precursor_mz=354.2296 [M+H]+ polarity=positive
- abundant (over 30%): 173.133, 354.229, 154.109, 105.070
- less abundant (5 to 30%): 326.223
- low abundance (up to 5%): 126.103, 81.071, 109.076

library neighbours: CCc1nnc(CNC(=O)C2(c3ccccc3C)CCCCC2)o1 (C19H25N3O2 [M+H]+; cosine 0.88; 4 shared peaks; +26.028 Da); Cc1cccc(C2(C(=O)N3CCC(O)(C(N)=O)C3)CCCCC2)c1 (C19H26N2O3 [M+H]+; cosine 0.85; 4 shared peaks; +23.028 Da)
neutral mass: 353.2216
formula: C20H27N5O
fragments: 173.133 C13H17+; 154.109 C6H12N5+; 105.070 C8H9+
smiles: Cc1ccccc1C(C(=O)N1CCC(c2nn[nH]n2)CC1)C1CCCC1
instrument: Bruker timsTOF Pro 2
collision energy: 20 eV
ccs: 188.1
